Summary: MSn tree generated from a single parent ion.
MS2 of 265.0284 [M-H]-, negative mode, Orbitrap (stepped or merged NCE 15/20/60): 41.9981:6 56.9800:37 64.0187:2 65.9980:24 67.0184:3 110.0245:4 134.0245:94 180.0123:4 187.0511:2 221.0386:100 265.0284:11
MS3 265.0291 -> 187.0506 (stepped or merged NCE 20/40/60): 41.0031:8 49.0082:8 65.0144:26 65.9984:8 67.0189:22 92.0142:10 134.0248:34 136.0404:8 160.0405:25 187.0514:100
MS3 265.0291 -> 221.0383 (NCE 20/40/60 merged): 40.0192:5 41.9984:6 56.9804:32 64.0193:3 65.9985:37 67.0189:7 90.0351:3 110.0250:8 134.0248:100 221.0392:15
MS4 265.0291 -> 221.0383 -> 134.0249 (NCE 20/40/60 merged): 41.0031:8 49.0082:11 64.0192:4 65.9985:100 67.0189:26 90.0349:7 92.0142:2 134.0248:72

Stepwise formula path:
C11H9N2O4S- -(CO2)-> C10H9N2O2S-
Formula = C11H10N2O4S
Smiles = O=C(O)c1csc(CCNC(=O)c2ccco2)n1
Name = 2-{2-[(furan-2-yl)formamido]ethyl}-1,3-thiazole-4-carboxylic acid
